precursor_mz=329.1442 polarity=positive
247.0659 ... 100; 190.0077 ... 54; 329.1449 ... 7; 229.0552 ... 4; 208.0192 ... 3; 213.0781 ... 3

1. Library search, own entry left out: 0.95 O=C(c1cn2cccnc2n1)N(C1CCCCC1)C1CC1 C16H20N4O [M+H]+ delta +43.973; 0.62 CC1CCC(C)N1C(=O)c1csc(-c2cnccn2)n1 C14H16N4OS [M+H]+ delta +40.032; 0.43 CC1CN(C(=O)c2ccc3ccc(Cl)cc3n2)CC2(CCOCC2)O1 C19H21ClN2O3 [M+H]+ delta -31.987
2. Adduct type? [M+H]+
3. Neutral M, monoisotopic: 328.1358
4. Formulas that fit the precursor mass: C17H26ClO2P (+3.1 ppm), C17H20N4OS (+3.5 ppm), C13H20N4O6 (-4.1 ppm), C12H26FN2O3PS (-5.0 ppm), C8H19F2N8O2P (+9.9 ppm); 47 CHNOPSFCl formulas within 10 ppm
5. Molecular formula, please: C17H20N4OS
6. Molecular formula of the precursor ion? C17H21N4OS+
7. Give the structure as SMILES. c1(-c2ncccn2)nc(C(=O)N(C2CCCCC2)C2CC2)cs1
8. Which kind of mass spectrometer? Bruker timsTOF Pro 2
9. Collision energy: 20 eV
10. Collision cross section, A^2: 179.4
